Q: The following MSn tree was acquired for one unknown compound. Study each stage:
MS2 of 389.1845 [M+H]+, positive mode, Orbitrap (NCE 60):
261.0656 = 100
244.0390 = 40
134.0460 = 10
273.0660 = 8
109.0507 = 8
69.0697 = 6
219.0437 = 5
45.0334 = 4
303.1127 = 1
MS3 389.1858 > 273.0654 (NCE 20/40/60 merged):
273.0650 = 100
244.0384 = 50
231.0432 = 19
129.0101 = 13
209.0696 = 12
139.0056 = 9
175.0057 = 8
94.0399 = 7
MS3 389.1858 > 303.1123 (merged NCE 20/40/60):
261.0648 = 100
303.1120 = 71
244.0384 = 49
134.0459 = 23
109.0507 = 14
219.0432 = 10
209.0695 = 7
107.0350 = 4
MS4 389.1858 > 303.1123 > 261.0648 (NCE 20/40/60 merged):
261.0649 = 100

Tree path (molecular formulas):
C19H26ClN6O+ -(C7H16O)-> C12H10ClN6+
C19H26ClN6O+ -(C5H10O)-> C14H16ClN6+ -(C3H6)-> C11H10ClN6+
MolecularFormula: C19H25ClN6O
In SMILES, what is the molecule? CC(C)C(CO)Nc1nc(Nc2cccc(Cl)c2)c2ncn(C(C)C)c2n1
Compound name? purvalanol A
